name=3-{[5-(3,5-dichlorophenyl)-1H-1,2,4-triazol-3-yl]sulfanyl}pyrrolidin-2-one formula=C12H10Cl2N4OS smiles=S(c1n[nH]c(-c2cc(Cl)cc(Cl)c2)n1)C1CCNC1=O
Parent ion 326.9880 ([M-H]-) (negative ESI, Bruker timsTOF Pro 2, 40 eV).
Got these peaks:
243.9512[100][C8H4Cl2N3S-]  211.9792[45][C8H4Cl2N3-]  214.9370[43]  170.9647[26]  242.9427[12]
CCS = 173.7
